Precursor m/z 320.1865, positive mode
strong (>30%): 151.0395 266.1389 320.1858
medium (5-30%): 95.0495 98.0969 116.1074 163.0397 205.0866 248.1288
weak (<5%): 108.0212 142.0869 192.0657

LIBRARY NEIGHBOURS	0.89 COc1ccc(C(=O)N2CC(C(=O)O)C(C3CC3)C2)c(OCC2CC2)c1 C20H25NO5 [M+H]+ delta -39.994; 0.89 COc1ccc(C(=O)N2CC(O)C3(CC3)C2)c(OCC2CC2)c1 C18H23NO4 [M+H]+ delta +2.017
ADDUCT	[M+H]+
NEUTRAL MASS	319.1784
CANDIDATE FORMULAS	C11H25N7O2S (+0.6 ppm), C11H22F5N5 (-1.0 ppm), C18H25NO4 (+2.7 ppm), C13H25F4NO3 (+6.8 ppm); 19 CHNOPSFCl formulas within 10 ppm
FORMULA	C18H25NO4
SMILES	COc1ccc(C(=O)N2CCC(C)(O)CC2)c(OCC2CC2)c1
INSTRUMENT	Bruker timsTOF Pro 2
COLLISION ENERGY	stepped 20/40/60 eV
CCS	177.8
